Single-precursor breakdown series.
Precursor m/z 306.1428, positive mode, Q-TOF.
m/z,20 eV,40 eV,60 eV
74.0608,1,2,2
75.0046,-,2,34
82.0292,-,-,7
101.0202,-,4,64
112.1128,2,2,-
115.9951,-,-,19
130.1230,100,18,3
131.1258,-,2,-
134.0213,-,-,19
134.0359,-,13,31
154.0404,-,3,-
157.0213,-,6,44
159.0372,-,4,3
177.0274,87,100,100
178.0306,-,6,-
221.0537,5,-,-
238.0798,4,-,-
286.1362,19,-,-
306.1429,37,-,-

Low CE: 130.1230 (C7H16NO+) most intense. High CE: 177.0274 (C6H4F3N2O+) most intense.
{"adduct": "[M+H]+", "fragments": "286.1362 C13H18F2N3O2+; 177.0274 C6H4F3N2O+; 157.0213 C6H3F2N2O+; 134.0213 C5H3F3N+; 130.1230 C7H16NO+", "formula": "C13H18F3N3O2", "smiles": "[nH]1nc(C(F)(F)F)c(C(=O)N2CCOC(CCC)C2)c1C"}
